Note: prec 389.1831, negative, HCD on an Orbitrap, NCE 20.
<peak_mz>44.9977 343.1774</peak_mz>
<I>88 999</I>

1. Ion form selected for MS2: [M+HCOO]-
2. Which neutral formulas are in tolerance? C18H24N4O3 (+0.2 ppm), C10H26ClFN8O2 (-0.7 ppm), C10H28N6O5S (+2.1 ppm); 23 CHNOPSFCl formulas within 5 ppm
3. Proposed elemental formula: C18H24N4O3
4. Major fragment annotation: 343.1774 C18H23N4O3-
5. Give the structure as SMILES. Cc1c(C2OCCC2NC(=O)NC(C)c2cccc(O)c2)cnn1C
